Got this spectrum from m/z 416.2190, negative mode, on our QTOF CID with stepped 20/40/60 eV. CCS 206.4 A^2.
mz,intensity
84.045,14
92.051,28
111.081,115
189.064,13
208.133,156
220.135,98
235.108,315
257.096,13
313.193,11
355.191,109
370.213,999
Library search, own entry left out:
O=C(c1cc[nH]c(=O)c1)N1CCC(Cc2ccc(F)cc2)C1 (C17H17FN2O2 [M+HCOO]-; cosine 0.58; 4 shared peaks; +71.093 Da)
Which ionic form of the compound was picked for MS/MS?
[M+HCOO]-
What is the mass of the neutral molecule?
371.2209
Formula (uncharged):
C21H29N3O3
Annotate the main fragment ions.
370.213 C21H28N3O3-; 235.108 C12H15N2O3-; 220.135 C13H18NO2-; 208.133 C12H18NO2-; 111.081 C7H11O-
Annotated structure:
c1cccc(N2CCCC(N(C)C(=O)NCC3CCOC3C(=C)C)C2=O)c1
